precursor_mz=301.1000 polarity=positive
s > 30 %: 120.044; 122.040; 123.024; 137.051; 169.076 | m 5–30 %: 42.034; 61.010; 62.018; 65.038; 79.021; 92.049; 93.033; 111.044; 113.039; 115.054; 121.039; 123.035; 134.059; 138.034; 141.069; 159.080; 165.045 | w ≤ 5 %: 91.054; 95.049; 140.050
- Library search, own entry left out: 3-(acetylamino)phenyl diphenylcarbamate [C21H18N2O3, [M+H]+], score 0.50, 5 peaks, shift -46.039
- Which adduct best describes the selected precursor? [M+H]+
- If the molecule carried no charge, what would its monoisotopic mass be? 300.0932
- Anyone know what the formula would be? C16H16N2O2S
- Unsaturation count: 10
- Candidate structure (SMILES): c1c(C)nn(S(=O)(=O)c2ccc3cc(C)ccc3c2)c1C
- Instrument: Orbitrap ID-X
- Collision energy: NCE 60%
